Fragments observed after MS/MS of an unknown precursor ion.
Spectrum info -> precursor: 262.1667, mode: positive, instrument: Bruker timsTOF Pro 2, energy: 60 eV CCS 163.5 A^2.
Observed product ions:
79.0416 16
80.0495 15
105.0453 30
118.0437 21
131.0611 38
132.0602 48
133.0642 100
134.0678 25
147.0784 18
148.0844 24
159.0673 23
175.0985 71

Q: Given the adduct [M+H]+, what is the neutral mass? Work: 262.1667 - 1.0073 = 261.1594 Da.
Formula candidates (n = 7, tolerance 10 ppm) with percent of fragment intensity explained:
C13H19N5O +1.8 ppm, 72%
C10H20FN5O2 -2.6 ppm, 24%
C11H24N3O2P -4.6 ppm, 29%
best_formula=C13H19N5O ppm_error=+1.8 rdbe=7
Major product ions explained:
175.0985 C9H11N4+, loss of C4H9NO
159.0673 C8H7N4+, loss of C5H13NO
80.0495 C5H6N+, loss of C8H14N4O
79.0416 C5H5N+, loss of C8H15N4O
Substructures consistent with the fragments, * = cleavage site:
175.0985 *C(C)Nc1ccnc2c1cnn2C
Which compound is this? N-ethyl-N-methyl-2-({1-methyl-1H-pyrazolo[3,4-b]pyridin-4-yl}amino)propanamide, C13H19N5O, SMILES CCN(C)C(=O)C(C)Nc1ccnc2c1cnn2C.
